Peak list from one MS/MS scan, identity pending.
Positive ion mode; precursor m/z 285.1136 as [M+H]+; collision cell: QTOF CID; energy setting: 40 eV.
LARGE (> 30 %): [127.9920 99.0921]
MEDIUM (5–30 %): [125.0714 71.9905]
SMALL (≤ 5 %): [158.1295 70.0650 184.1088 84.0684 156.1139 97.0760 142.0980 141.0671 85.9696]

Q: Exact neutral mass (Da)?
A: 284.1055
Q: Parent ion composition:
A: C10H17N6O2S+
Q: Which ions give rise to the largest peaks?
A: 158.1295 C7H16N3O+, 127.9920 C3H2N3OS+, 125.0714 C6H9N2O+, 99.0921 C5H11N2+
Q: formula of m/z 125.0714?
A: C6H9N2O+
Q: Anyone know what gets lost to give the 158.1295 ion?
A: C3HN3OS
Q: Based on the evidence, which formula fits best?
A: C10H16N6O2S
Q: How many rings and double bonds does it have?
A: 6
Q: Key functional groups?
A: amide, tertiary amine, urea, piperazine
Q: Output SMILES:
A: n1cc(NC(=O)N2CCN(CC(=O)NC)CC2)sn1
